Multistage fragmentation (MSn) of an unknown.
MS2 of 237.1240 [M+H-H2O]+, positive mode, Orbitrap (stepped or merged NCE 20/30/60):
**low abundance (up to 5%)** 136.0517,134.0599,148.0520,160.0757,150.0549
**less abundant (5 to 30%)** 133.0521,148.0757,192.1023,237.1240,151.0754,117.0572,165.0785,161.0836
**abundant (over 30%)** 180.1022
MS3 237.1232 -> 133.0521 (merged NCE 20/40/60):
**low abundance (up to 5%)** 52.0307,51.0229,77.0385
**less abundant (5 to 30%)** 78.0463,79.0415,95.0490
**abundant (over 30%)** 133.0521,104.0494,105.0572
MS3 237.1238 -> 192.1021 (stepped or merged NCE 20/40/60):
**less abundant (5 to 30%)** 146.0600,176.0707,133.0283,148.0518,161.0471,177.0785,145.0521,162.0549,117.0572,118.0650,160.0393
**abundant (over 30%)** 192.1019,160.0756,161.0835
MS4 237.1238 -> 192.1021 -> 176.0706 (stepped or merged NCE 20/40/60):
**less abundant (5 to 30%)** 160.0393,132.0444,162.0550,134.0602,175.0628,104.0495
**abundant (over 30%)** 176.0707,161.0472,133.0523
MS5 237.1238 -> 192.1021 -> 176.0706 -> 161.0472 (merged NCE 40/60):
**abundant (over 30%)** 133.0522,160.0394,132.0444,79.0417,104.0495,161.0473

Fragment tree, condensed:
C12H17N2O3+ -(C4H10NO2)-> C8H7NO+
C12H17N2O3+ -(CH3NO)-> C11H14NO2+ -(CH4)-> C10H10NO2+ -(CH3)-> C9H7NO2+
FORMULA	C12H18N2O4
SMILES	C(O)(CNC(=O)CN)c1cc(OC)ccc1OC
NAME	midodrine
